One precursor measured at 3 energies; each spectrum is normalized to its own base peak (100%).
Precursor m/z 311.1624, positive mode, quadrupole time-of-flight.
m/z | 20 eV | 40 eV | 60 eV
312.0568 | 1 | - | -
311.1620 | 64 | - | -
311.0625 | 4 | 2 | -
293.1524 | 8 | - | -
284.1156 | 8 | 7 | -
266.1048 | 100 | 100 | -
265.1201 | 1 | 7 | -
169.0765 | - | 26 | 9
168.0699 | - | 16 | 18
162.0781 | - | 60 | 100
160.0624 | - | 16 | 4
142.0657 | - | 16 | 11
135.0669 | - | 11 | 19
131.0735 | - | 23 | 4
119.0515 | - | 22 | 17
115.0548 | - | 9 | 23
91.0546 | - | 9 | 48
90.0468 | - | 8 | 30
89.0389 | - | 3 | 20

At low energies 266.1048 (C14H12N5O+) dominates the spectrum; 162.0781 (C7H8N5+) does so at high energies.
ADDUCT: [M+H]+
FRAGMENTS: 266.1048 C14H12N5O+, 162.0781 C7H8N5+, 160.0624 C7H6N5+, 142.0657 C10H8N+, 135.0669 C6H7N4+, 131.0735 C9H9N+, 119.0515 C8H7O+, 91.0546 C7H7+
FORMULA: C16H18N6O
SMILES: n1c(NCc2cccc(C(=O)NCC)c2)ccc2nc(C)nn12
